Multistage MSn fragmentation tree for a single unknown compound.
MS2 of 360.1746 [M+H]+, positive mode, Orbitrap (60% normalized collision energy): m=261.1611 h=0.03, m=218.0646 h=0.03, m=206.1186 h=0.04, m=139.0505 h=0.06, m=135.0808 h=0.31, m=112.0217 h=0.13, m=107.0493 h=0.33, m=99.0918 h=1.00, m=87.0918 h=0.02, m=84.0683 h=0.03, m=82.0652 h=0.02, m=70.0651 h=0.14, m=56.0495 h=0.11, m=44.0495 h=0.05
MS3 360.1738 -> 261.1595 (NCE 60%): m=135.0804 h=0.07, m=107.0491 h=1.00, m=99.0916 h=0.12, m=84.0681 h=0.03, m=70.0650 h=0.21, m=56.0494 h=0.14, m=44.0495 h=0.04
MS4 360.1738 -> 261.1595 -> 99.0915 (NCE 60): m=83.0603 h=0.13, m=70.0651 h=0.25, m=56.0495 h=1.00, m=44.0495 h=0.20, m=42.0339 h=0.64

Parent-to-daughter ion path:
C19H26N3O2S+ -(C4H5NS)-> C15H21N2O2+ -(C10H10O2)-> C5H11N2+
Formula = C19H25N3O2S
Smiles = CCOc1ccc(CC(=O)N2CCN(Cc3nc(C)cs3)CC2)cc1
